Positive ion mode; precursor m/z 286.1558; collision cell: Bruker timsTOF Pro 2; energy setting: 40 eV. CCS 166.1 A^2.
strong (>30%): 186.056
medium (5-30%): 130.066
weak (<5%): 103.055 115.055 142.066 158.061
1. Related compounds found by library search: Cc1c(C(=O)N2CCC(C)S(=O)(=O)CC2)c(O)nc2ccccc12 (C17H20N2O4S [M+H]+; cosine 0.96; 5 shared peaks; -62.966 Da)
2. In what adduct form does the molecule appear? [M+H]+
3. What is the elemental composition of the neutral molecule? C16H19N3O2
4. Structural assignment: C1(N)CCN(C(=O)c2c(O)nc3ccccc3c2C)CC1
